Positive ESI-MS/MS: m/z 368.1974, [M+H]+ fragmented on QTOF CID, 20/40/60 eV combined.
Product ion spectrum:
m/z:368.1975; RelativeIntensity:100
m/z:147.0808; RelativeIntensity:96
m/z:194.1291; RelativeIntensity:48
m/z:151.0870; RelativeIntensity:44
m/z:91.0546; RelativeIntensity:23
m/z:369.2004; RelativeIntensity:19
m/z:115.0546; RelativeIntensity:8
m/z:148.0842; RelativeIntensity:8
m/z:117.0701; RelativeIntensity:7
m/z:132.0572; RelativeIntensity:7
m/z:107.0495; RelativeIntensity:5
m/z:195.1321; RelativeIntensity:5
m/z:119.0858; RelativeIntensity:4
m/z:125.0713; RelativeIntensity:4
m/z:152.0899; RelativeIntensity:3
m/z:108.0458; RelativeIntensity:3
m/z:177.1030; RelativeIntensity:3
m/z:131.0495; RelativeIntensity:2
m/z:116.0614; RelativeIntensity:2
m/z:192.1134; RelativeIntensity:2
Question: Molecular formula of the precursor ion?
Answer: C21H26N3O3+
Question: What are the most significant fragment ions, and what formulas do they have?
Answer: 194.1291 C10H16N3O+; 151.0870 C8H11N2O+; 147.0808 C10H11O+
Question: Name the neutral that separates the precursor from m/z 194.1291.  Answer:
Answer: C11H10O2
Question: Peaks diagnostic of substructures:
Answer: 107.0495 = hydroxybenzyl; 91.0546 = benzyl/tropylium
Question: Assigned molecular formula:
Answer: C21H25N3O3
Question: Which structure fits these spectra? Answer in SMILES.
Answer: COc1ccnc(N2CCN(C(=O)C3CCc4ccc(OC)cc43)CC2)c1
